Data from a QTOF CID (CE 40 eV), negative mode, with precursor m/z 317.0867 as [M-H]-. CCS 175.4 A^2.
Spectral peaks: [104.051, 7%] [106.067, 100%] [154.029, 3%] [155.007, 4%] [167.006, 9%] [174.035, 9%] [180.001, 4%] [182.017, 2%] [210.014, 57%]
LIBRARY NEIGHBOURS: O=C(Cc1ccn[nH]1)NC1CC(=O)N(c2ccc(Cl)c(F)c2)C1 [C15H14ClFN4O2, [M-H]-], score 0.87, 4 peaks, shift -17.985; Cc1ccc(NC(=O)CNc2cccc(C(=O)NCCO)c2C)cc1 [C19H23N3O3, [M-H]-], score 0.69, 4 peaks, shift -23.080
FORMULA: C17H16ClFN2O
GROUPS: amide, benzene ring, pyridine, aryl fluoride, aryl chloride
SMILES: CC(C(=O)NC1CC1c1ccc(Cl)c(F)c1)c1ccncc1
